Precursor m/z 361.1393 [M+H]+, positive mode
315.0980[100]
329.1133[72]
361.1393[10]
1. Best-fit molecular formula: C18H20N2O6
2. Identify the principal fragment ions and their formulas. 329.1133 C17H17N2O5+; 315.0980 C16H15N2O5+
3. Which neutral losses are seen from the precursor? CH4O (methanol) to 329.1133, C2H6O (ethanol) to 315.0980
4. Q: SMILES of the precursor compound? CCOC(=O)C1=C(C)NC(C)=C(C(=O)OC)C1c1cccc([N+](=O)[O-])c1
5. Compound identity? nitrendipine
6. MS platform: Orbitrap ID-X
7. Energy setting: NCE 15
